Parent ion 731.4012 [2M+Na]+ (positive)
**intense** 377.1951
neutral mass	354.2056
formula	C20H26N4O2
instrument	Bruker timsTOF Pro 2
collision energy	40 eV
ccs	284.4
